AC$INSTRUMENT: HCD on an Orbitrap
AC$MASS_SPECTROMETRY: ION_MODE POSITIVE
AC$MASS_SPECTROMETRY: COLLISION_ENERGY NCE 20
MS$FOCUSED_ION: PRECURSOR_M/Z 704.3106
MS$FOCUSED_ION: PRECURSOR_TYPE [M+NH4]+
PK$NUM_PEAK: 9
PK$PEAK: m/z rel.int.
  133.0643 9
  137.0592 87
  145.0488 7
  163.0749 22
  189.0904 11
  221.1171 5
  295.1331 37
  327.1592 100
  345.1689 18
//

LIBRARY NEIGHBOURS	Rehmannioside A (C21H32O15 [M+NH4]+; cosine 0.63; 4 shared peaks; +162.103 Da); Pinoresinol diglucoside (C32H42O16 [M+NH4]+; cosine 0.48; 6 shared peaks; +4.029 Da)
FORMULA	C32H46O16
FRAGMENTS	327.1592 C20H23O4+; 295.1331 C19H19O3+; 137.0592 C8H9O2+
SMILES	COc1cc(CC(COC2OC(CO)C(O)C(O)C2O)C(COC2OC(CO)C(O)C(O)C2O)Cc2ccc(O)c(OC)c2)ccc1O
NAME	Secoisolariciresinol diglucoside
